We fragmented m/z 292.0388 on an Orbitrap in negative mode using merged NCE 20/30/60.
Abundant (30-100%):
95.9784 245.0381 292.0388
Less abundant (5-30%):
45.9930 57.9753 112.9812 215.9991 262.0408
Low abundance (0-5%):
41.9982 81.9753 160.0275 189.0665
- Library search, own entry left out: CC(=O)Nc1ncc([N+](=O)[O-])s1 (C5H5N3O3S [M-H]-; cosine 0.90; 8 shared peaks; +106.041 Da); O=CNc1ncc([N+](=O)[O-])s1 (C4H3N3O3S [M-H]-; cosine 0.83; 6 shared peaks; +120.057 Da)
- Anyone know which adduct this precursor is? [M-H]-
- Enter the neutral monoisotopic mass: 293.0470
- Formula: C12H11N3O4S
- Assign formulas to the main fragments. 262.0408 C12H10N2O3S-, 245.0381 C12H9N2O2S-, 112.9812 C3HN2OS-, 95.9784 C3N2S-, 45.9930 NO2-
- Which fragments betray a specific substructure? 41.9982 = cyanate
- Structure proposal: CCOc1ccc(C(=O)Nc2ncc([N+](=O)[O-])s2)cc1
